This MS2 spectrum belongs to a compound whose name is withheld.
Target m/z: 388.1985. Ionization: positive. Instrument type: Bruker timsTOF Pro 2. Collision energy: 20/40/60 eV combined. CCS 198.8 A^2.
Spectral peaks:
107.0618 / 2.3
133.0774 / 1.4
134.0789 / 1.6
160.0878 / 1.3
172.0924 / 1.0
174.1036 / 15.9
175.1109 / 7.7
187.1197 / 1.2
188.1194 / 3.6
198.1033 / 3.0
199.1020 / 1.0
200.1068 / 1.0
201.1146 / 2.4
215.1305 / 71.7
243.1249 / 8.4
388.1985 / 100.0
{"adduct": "[M+H]+", "formula": "C19H25N5O4", "smiles": "C1C(CC(=O)O)OCCN1C(=O)Cc1c(C)nn(-c2nc(C)cc(C)n2)c1C"}
